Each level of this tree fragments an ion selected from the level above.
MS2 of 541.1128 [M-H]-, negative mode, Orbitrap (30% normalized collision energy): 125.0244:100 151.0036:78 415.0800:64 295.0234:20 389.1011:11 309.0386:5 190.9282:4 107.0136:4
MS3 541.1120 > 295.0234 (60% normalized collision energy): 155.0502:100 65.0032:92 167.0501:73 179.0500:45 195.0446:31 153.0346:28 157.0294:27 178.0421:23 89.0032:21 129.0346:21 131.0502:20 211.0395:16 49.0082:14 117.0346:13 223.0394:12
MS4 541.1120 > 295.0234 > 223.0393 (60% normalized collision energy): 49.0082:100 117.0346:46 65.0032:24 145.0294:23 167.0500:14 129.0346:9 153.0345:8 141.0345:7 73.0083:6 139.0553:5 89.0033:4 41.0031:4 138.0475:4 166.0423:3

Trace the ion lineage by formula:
C30H21O10- -(C14H14O4)-> C16H7O6- -(C2O3)-> C14H7O3-
FORMULA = C30H22O10
CLASS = Phenylpropanoids and polyketides > Flavonoids > Biflavonoids and polyflavonoids
SMILES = O=C1CC(c2ccc(O)cc2)Oc2c1c(O)cc(O)c2C1C(=O)c2c(O)cc(O)cc2OC1c1ccc(O)cc1
MAIN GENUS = Garcinia
